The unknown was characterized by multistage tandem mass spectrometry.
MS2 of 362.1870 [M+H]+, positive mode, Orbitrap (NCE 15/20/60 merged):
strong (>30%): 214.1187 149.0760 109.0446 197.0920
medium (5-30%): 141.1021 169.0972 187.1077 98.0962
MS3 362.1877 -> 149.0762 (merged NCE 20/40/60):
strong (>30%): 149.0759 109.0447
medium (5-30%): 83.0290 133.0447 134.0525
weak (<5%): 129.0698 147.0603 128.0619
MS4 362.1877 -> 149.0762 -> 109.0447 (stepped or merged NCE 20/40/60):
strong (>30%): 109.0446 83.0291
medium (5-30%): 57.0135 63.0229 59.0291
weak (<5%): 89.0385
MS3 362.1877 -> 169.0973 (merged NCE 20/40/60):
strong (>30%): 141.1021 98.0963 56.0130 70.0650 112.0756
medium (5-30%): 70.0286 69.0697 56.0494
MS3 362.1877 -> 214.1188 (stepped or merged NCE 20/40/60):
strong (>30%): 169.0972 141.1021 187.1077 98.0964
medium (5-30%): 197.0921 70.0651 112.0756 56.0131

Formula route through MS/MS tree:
C19H25FN3O3+ -(C9H15N3O3)-> C10H10F+ -(C3H4)-> C7H6F+
C19H25FN3O3+ -(C11H12FNO)-> C8H13N2O2+
C19H25FN3O3+ -(C10H9F)-> C9H16N3O3+
Provide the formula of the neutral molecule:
C19H24FN3O3
Canonical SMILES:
CCC1(CC)NC(=O)N(CC(=O)NC2CCCc3ccc(F)cc32)C1=O
